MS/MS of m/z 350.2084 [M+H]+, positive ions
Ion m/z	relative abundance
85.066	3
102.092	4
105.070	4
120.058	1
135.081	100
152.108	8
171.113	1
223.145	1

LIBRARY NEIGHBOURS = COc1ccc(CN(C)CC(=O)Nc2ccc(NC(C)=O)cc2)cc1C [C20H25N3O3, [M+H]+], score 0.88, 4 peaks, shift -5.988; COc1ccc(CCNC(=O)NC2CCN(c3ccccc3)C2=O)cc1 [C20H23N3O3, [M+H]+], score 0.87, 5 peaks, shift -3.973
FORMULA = C18H27N3O4
RDBE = 7
SMILES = COc1ccc(CCNC(=O)C(C)NC(=O)NCC2CCCO2)cc1
INSTRUMENT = Bruker timsTOF Pro 2
COLLISION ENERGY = 40 eV
CCS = 184.2
